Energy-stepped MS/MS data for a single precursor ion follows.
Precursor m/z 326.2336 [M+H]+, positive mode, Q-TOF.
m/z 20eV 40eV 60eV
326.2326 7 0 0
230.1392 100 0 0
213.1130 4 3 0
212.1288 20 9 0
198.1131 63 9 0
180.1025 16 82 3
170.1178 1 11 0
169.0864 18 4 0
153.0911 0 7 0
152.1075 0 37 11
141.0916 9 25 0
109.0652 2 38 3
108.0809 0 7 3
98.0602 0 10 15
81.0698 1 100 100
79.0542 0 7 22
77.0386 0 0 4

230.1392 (C11H20NO4+) is most intense at low collision energy but is overtaken by 81.0698 (C6H9+) at high collision energy.
Which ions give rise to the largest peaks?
230.1392 C11H20NO4+; 212.1288 C11H18NO3+; 198.1131 C10H16NO3+; 180.1025 C10H14NO2+; 170.1178 C9H16NO2+; 169.0864 C9H13O3+; 152.1075 C9H14NO+; 141.0916 C8H13O2+
Molecular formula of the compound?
C18H31NO4
Structural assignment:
C(=O)(OC)C1CCC(C(=O)NCCOC2CCCCCC2)CC1
